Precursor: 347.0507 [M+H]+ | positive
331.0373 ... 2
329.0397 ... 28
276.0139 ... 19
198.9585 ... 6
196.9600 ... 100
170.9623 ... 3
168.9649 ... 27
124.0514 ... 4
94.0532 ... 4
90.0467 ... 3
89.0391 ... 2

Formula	C15H15BrN4O
Groups	amide; nitrile; benzene ring; pyrazole; aryl bromide
Smiles	Cc1cccc(C(=O)Nc2cc(C)n(CCC#N)n2)c1Br
Name	2-bromo-N-[1-(2-cyanoethyl)-5-methyl-1H-pyrazol-3-yl]-3-methylbenzamide
Instrument	Bruker timsTOF Pro 2
Collision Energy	40 eV
Ccs	174.1
